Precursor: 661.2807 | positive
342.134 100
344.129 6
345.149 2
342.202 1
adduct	[2M+Na]+
formula	C17H22ClN3O
fragments	342.134 C17H22ClN3NaO+
instrument	Bruker timsTOF Pro 2
collision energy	20 eV
ccs	244.6
